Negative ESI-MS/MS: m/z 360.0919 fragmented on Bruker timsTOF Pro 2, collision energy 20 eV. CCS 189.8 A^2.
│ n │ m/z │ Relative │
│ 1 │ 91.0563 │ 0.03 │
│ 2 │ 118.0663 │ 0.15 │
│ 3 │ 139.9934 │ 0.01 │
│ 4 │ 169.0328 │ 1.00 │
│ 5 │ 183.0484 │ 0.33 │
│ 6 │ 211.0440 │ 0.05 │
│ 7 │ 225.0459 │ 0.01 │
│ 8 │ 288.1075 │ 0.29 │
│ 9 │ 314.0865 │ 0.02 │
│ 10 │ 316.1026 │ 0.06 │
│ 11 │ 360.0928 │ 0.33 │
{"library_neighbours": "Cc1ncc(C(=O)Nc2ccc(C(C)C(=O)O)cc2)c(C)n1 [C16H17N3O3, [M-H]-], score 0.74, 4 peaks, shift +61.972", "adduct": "[M-H]-", "neutral_mass": "361.0984", "formula": "C18H19NO5S", "fragments": "288.1075 C16H18NO2S-, 169.0328 C8H9O2S-, 118.0663 C8H8N-", "smiles": "CCS(=O)(=O)c1ccc(C(=O)N(CC(=O)O)Cc2ccccc2)cc1"}
